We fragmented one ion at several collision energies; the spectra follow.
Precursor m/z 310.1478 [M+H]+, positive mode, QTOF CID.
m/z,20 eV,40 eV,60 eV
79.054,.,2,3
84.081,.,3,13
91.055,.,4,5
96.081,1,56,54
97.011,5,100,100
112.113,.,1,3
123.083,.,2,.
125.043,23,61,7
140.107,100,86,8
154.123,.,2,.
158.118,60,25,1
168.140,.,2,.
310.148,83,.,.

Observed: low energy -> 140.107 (C8H14NO+) base peak; high energy -> 97.011 (C5H5S+) base peak.
Give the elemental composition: C16H23NO3S. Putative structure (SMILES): CC(Cc1cccs1)C(=O)N1CCCC(CCC(=O)O)C1.
